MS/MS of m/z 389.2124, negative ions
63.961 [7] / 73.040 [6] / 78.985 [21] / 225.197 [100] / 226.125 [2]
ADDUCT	[M+HCOO]-
NEUTRAL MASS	344.2134
FORMULA	C17H32N2O3S
SMILES	CC(C)(C)C1CCCC(NC(=O)CN2CCS(=O)(=O)CC2)CC1
INSTRUMENT	Bruker timsTOF Pro 2
COLLISION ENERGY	60 eV
CCS	196.3
